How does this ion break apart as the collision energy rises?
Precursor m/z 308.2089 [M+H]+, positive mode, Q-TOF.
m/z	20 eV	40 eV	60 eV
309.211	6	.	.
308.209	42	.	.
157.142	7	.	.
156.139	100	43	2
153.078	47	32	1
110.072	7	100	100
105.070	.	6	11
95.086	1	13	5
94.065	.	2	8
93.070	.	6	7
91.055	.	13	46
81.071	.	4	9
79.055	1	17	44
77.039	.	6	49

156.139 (C9H18NO+) dominates at low energy and 110.072 (C5H8N3+) at high energy.
Q: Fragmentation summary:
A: 156.139 C9H18NO+; 153.078 C6H9N4O+; 110.072 C5H8N3+; 105.070 C8H9+; 95.086 C7H11+; 91.055 C7H7+; 79.055 C6H7+; 77.039 C6H5+
Q: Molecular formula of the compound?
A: C15H25N5O2
Q: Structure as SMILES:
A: c1(CNC(=O)N2CC(COC)(C3CCC3)C2)n[nH]c(CC)n1
